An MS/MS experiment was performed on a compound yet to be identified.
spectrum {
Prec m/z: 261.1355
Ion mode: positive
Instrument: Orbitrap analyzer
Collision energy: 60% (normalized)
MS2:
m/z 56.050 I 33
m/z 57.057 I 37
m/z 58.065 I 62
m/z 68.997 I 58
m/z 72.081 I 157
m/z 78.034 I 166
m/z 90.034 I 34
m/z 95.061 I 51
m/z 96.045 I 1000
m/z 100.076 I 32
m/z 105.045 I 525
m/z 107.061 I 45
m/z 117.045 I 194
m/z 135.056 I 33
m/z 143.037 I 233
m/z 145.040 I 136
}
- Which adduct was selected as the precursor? [M+H]+
- what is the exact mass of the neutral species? 260.1273
- State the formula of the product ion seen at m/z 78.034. C5H4N+
- What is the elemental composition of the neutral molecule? C13H16N4O2
- Total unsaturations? 8
- Annotated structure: CNC(C)CNC(=O)c1cc(-c2ccccn2)no1
